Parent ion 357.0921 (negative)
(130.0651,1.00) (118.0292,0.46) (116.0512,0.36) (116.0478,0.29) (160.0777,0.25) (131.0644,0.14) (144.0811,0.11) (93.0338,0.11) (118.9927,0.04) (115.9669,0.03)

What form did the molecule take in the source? [M-H]-. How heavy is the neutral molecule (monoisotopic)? 358.0987. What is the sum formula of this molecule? C18H18N2O4S. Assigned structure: C1C(CO)Cc2ccccc2N1S(=O)(=O)Cc1noc2ccccc12. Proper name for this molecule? {1-[(1,2-benzoxazol-3-yl)methanesulfonyl]-1,2,3,4-tetrahydroquinolin-3-yl}methanol. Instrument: Bruker timsTOF Pro 2. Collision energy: 60 eV. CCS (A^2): 195.3.
